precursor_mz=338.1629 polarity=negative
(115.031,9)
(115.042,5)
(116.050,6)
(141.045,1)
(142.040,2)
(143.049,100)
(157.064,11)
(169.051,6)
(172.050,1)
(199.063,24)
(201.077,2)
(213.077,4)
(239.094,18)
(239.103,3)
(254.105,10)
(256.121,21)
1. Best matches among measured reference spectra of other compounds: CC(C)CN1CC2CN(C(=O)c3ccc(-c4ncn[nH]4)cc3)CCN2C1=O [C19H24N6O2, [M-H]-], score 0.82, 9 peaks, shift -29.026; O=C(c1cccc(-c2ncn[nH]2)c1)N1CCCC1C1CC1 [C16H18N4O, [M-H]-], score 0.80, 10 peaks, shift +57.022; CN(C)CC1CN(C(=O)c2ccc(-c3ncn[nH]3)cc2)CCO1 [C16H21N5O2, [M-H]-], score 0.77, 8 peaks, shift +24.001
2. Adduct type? [M-H]-
3. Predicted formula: C18H21N5O2
4. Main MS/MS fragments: 256.121 C13H14N5O-, 254.105 C13H12N5O-, 239.094 C13H11N4O-, 199.063 C10H7N4O-, 169.051 C9H5N4-, 157.064 C11H9O-, 143.049 C10H7O-, 116.050 C8H6N-
5. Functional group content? amide, benzene ring, pyrrolidine
6. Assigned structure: CC1CC1C(=O)NC1CCN(C(=O)c2ccc(-c3ncn[nH]3)cc2)C1
7. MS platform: Bruker timsTOF Pro 2
8. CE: 60 eV
9. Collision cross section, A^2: 194.6
